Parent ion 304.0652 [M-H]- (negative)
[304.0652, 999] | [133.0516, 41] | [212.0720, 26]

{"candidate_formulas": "C15H15NO4S (+1.0 ppm), C8H12F5N5S (-2.9 ppm), C10H22Cl2NO3P (+3.4 ppm); 25 CHNOPSFCl formulas within 5 ppm", "formula": "C15H15NO4S", "groups": "aniline nitrogen, sulfonamide, benzene ring", "smiles": "Cc1cccc(NS(=O)(=O)c2ccc3c(c2)OCCO3)c1", "instrument": "Orbitrap ID-X", "collision_energy": "NCE 20"}
